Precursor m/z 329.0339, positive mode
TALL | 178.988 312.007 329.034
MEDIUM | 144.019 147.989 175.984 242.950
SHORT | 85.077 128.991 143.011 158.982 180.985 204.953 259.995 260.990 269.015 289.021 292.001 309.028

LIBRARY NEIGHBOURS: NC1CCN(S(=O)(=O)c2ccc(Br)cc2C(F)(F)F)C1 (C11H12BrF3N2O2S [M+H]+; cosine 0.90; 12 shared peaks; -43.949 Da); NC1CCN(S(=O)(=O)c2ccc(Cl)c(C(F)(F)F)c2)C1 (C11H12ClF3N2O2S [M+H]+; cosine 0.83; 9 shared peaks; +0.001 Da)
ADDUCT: [M+H]+
NEUTRAL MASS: 328.0260
FORMULA: C11H12ClF3N2O2S
GROUPS: primary amine, sulfonamide, benzene ring, pyrrolidine, trifluoromethyl, aryl chloride
SMILES: NC1CCN(S(=O)(=O)c2ccc(Cl)cc2C(F)(F)F)C1
NAME: (3S)-1-[4-chloro-2-(trifluoromethyl)benzenesulfonyl]pyrrolidin-3-amine
INSTRUMENT: Bruker timsTOF Pro 2
COLLISION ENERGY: stepped 20/40/60 eV
CCS: 167.4
